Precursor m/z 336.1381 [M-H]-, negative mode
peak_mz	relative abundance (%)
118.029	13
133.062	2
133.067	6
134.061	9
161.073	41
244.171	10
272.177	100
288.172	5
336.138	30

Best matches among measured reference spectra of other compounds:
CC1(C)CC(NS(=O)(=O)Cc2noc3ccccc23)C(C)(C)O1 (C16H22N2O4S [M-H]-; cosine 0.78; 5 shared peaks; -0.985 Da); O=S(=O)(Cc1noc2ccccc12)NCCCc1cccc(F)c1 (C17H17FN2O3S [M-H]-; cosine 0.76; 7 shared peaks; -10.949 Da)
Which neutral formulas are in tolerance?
C15H25ClFNO4 (-0.7 ppm), C16H23N3O3S (-1.9 ppm), C12H24F4NO3P (+7.1 ppm); 49 CHNOPSFCl formulas within 10 ppm
Proposed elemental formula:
C16H23N3O3S
Q: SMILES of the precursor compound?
NC1(CNS(=O)(=O)Cc2noc3ccccc23)CCCCCC1
Instrument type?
Bruker timsTOF Pro 2
Energy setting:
20 eV
Collision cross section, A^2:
187.9
